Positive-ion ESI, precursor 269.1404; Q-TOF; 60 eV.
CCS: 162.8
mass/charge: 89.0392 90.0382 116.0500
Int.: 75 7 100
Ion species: [M+H]+
Molecular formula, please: C15H16N4O
Structure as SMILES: N#Cc1ccc(CNC(=O)CCCn2ccnc2)cc1
